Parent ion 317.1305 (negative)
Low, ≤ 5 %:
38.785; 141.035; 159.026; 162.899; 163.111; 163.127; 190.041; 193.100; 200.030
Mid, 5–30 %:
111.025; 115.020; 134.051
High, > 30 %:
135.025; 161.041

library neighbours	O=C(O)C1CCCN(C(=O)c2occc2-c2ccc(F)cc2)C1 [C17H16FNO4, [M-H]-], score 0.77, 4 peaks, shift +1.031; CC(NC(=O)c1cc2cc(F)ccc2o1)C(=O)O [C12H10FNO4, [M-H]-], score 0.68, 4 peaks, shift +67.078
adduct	[M-H]-
candidate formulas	C17H19FN2O3 (-0.6 ppm), C18H23O3P (-2.2 ppm), C10H24F2N4OS2 (+5.7 ppm), C11H21F3N2O5 (-7.8 ppm), C9H24ClFN6OS (-8.5 ppm); 46 CHNOPSFCl formulas within 10 ppm
formula	C17H19FN2O3
smiles	NC1CCCN(C(=O)c2ccc(COc3ccc(F)cc3)o2)C1
name	1-{5-[(4-fluorophenoxy)methyl]furan-2-carbonyl}piperidin-3-amine
instrument	Bruker timsTOF Pro 2
collision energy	60 eV
ccs	182.6
